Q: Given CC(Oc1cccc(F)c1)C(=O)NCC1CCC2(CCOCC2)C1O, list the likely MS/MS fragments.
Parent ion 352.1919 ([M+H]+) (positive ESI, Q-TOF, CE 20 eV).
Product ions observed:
> 30 %: 151.1125 334.1817 352.1910 | 5–30 %: 107.0858 121.1017 133.1014 139.0555 168.1388 184.0778 196.0766 304.1713 | ≤ 5 %: 316.1710
Ion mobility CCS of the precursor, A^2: 186.2
